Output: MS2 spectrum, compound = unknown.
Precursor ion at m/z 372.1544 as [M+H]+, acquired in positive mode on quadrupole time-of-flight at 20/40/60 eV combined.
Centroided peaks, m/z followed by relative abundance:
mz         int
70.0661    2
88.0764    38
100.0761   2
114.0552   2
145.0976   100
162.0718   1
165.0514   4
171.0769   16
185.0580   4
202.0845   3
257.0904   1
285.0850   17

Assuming [M+H]+, subtracting the adduct gives 372.1544 - 1.0073 = 371.1471 Da for the neutral.
formula_candidates=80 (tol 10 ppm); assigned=C17H20F3N3O3; error=+3.9 ppm; rdbe=8
Sub-formulas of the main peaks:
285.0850 C13H12F3N2O2+, loss of morpholine (C4H9NO)
202.0845 C10H11F3N+, loss of C7H10N2O3
185.0580 C10H8F3+, loss of C7H13N3O3
171.0769 C7H11N2O3+, loss of C10H10F3N
165.0514 C10H7F2+, loss of C7H14FN3O3
145.0976 C6H13N2O2+, loss of C11H8F3NO
88.0764 C4H10NO+, loss of C13H11F3N2O2
The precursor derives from 1-[2-(morpholin-4-yl)-2-oxoethyl]-3-{2-[2-(trifluoromethyl)phenyl]cyclopropyl}urea (C17H20F3N3O3), SMILES N(CC(=O)N1CCOCC1)C(=O)NC1CC1c1ccccc1C(F)(F)F.
